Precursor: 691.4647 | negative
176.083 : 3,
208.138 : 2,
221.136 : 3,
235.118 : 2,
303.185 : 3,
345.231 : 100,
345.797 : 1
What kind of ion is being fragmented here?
[2M-H]-
Determine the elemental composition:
C19H30N4O2
Proposed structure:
CC1CCCC(N2CC(C(=O)Nc3ccnn3C(C)C)CC2=O)C1C
What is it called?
1-(2,3-dimethylcyclohexyl)-5-oxo-N-[1-(propan-2-yl)-1H-pyrazol-5-yl]pyrrolidine-3-carboxamide
Instrument:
Bruker timsTOF Pro 2
Which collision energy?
60 eV
Collision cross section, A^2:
268.3
